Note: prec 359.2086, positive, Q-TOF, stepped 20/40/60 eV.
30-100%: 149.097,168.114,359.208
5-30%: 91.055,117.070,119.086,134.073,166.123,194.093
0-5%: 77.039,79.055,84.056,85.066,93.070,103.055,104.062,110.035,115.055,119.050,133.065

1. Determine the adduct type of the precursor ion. [M+H]+
2. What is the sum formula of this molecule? C19H26N4O3
3. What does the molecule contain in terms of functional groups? methoxy; urea; benzene ring; pyrazole
4. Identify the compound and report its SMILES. COc1ccc(C)cc1CCNC(=O)Nc1cnn(CC2CCCO2)c1
5. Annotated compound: 1-[2-(2-methoxy-5-methylphenyl)ethyl]-3-{1-[(oxolan-2-yl)methyl]-1H-pyrazol-4-yl}urea
